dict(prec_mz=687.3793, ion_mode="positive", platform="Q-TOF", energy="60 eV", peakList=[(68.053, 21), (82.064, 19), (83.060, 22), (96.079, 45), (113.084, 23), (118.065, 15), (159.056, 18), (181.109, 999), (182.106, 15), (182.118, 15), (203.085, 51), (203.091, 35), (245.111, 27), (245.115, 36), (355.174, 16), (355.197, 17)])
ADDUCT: [2M+Na]+
FORMULA: C16H24N6O2
RDBE: 8
SMILES: OC1(Cn2ccnn2)CCN(Cc2noc(C3CCCCC3)n2)C1
NAME: 1-[(5-cyclohexyl-1,2,4-oxadiazol-3-yl)methyl]-3-[(1H-1,2,3-triazol-1-yl)methyl]pyrrolidin-3-ol
